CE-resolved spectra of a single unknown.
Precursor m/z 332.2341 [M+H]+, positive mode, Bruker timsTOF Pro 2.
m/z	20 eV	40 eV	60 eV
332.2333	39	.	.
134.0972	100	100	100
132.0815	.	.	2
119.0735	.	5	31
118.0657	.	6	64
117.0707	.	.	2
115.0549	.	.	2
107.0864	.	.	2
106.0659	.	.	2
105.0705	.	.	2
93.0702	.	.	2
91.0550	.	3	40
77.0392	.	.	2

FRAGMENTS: 134.0972 C9H12N+, 119.0735 C8H9N+, 118.0657 C8H8N+, 91.0550 C7H7+
FORMULA: C19H29N3O2
SMILES: COC1CC(C(=O)N2CCCC2)N(Cc2ccccc2N(C)C)C1
